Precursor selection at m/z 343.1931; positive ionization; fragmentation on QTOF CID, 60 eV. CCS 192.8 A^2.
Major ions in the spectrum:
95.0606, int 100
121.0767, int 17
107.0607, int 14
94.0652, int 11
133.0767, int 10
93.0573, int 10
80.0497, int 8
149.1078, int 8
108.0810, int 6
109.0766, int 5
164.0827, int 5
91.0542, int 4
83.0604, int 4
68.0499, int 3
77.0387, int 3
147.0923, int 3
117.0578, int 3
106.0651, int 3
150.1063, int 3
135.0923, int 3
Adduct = [M+H]+
Fragments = 164.0827 C8H10N3O+; 149.1078 C9H13N2+; 108.0810 C7H10N+; 107.0607 C6H7N2+; 95.0606 C5H7N2+; 94.0652 C6H8N+; 91.0542 C7H7+; 80.0497 C5H6N+
Diagnostic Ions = 91.0542 = benzyl/tropylium; 77.0387 = phenyl
Formula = C19H23FN4O
Groups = urea, benzene ring, piperidine, pyrazole, aryl fluoride
Smiles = Cc1n[nH]cc1C1CCN(C(=O)NC2CC2c2cccc(F)c2)CC1
